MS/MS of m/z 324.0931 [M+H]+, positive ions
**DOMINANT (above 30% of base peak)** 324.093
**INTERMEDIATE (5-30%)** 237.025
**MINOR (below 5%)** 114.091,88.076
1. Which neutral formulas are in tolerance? C15H18ClN3OS (-0.3 ppm), C14H18N3O2PS (+0.3 ppm), C13H14FN5O2S (+1.9 ppm), C12H13N5O6 (-2.4 ppm); 30 CHNOPSFCl formulas within 5 ppm
2. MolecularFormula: C15H18ClN3OS
3. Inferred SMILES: OCCN1CCN(c2nc(-c3ccc(Cl)cc3)cs2)CC1
4. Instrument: Orbitrap ID-X
5. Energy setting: NCE 20
